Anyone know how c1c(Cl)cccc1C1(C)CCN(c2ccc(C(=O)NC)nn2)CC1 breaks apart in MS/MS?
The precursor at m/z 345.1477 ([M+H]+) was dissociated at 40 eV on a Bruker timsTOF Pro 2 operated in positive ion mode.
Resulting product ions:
strong (>30%): 165.078 345.148
medium (5-30%): 119.061 151.031 165.047 191.093 286.100 288.127 314.106
weak (<5%): 125.016 179.091 190.042
